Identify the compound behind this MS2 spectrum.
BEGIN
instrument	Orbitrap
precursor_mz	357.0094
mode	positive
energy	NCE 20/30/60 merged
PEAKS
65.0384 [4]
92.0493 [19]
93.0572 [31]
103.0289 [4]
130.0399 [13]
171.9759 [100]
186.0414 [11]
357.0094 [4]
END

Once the [M+H]+ adduct is accounted for, M = 357.0094 - 1.0073 = 356.0021 Da.
Allowing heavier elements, C14H9BrN6O fits at 0.0 ppm (RDBE 13).
Explained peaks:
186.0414 C8H4N5O+, loss of C6H6BrN
171.9759 C6H7BrN+, loss of C8H3N5O
103.0289 C6H3N2+, loss of C8H7BrN4O
93.0572 C6H7N+, loss of C8H3BrN5O
92.0493 C6H6N+, loss of C8H4BrN5O
Identified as N#Cc1ccc(NC(=O)Nc2ccccc2Br)c2n[nH]nc12 (molecular formula C14H9BrN6O).
What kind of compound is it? N-phenylureas
